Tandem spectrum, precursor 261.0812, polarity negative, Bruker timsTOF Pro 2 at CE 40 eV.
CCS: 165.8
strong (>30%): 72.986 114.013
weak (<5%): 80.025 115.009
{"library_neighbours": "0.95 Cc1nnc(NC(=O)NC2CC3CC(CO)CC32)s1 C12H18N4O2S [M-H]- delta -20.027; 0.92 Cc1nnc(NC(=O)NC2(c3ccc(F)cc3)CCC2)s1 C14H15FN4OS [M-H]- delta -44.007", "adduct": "[M-H]-", "formula": "C12H14N4OS", "smiles": "Cc1nnc(NC(=O)NCCc2ccccc2)s1"}
